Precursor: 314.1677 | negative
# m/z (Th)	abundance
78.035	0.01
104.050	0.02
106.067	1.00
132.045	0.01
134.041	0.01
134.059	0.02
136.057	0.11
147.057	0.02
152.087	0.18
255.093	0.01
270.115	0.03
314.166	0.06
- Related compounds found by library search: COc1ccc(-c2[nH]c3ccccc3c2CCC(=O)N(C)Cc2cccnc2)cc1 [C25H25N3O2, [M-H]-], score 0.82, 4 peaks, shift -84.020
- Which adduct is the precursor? [M-H]-
- Give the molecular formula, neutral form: C18H22FN3O
- Which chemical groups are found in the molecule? amide; tertiary amine; benzene ring; aryl fluoride
- In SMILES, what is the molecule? CN(C)Cc1ccc(CNC(=O)c2[nH]ccc2C2CC2)cc1F
- Name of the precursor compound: 3-cyclopropyl-N-({4-[(dimethylamino)methyl]-3-fluorophenyl}methyl)-1H-pyrrole-2-carboxamide
- MS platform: Bruker timsTOF Pro 2
- Energy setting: 40 eV
- Collision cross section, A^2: 188.0
